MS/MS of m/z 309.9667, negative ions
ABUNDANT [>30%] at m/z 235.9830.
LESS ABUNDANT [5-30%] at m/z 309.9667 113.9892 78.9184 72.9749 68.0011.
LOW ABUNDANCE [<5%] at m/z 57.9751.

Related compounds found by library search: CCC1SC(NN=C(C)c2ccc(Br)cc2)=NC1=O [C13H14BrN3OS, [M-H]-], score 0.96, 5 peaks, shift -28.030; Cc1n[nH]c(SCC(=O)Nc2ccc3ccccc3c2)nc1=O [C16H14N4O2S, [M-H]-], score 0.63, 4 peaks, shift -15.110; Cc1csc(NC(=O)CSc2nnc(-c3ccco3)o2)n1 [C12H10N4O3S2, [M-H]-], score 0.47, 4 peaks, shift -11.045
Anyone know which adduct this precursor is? [M-H]-
Formula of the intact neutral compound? C11H10BrN3OS
Structure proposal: CC(=NNC1=NC(=O)CS1)c1ccc(Br)cc1
Instrument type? Orbitrap ID-X
Energy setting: NCE 45
